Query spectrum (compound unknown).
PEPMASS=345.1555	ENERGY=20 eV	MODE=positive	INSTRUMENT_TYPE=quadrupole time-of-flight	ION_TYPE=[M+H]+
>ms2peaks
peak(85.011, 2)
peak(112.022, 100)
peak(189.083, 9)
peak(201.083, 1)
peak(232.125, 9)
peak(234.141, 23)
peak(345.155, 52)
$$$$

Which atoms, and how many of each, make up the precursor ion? C18H22FN4S+. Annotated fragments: 234.141 C13H17FN3+; 232.125 C13H15FN3+; 189.083 C11H10FN2+; 112.022 C5H6NS+. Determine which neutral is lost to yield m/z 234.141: C5H5NS. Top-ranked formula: C18H21FN4S. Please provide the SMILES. Cc1ncsc1CN(C)CC1CCN(c2ccc(F)cc2C#N)C1.
